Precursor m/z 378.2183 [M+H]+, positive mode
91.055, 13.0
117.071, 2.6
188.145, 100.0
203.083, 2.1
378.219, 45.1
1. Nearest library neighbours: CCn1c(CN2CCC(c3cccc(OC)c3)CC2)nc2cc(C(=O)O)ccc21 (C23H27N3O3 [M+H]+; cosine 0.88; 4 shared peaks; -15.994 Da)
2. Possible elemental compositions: C23H27N3O2 (+1.8 ppm), C14H30F3N3O5 (-7.2 ppm), C17H32ClN3O4 (+7.7 ppm); 43 CHNOPSFCl formulas within 10 ppm
3. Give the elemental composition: C23H27N3O2
4. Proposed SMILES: c12ccc(C(=O)O)cc1nc(CN1CCC(C)(c3ccccc3)CC1)n2CC
5. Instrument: Bruker timsTOF Pro 2
6. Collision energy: stepped 20/40/60 eV
7. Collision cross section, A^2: 199.4
